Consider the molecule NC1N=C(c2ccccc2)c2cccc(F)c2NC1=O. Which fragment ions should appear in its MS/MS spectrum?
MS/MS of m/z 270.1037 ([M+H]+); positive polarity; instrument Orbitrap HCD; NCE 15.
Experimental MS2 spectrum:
- > 30 %: 253.0772
- 5–30 %: 225.0824 252.0933
- ≤ 5 %: 270.1040
